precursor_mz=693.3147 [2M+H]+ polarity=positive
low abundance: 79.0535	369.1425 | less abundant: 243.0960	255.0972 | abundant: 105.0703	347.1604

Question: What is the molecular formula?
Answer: C18H22N2O5
Question: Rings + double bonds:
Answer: 9
Question: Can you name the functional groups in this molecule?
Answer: carboxylic acid, amide, lactam, benzene ring, morpholine
Question: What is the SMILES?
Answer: Cc1ccc(CN2CC(C(=O)N3CCOC(C(=O)O)C3)CC2=O)cc1
Question: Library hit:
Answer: 4-{1-[(4-methylphenyl)methyl]-5-oxopyrrolidine-3-carbonyl}morpholine-2-carboxylic acid
Question: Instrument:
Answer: Bruker timsTOF Pro 2
Question: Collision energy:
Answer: 40 eV
Question: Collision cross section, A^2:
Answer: 252.0
